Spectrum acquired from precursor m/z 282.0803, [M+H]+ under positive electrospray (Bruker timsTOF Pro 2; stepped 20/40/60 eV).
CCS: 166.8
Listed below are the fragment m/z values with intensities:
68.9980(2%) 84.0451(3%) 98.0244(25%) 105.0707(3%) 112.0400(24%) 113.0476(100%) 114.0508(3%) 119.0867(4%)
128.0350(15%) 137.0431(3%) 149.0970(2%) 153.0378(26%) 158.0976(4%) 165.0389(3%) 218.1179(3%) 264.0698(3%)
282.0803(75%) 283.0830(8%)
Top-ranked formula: C13H15NO4S
What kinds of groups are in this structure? methoxy; benzene ring
Structure, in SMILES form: COc1cc(CS(=O)(=O)c2ccc(C)c(C)c2)on1
